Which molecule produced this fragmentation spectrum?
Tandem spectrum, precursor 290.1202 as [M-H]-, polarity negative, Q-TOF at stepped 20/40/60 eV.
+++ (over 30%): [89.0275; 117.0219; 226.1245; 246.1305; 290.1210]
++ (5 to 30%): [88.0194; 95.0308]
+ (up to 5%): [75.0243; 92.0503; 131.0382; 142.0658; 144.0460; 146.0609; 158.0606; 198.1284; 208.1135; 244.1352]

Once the [M-H]- adduct is accounted for, M = 290.1202 + 1.0073 = 291.1275 Da.
formula_candidates=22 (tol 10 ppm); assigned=C16H18FNO3; error=+1.4 ppm; rdbe=8
Given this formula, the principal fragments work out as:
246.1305 C15H17FNO-, loss of carbon dioxide (CO2)
226.1245 C12H17FNO2-, loss of C4O
146.0609 C9H8NO-, loss of C7H9FO2
117.0219 C7H3NO-, loss of C9H14FO2
95.0308 C6H4F-, loss of C10H13NO3
Substructures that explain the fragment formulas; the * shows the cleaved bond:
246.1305 *c1ccc(C(=O)NCCCC2C=CCC2)c(F)c1
95.0308 *c1ccc(*)c(F)c1
It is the C16H18FNO3 compound drawn as O=C(O)c1ccc(C(=O)NCCCC2C=CCC2)c(F)c1.
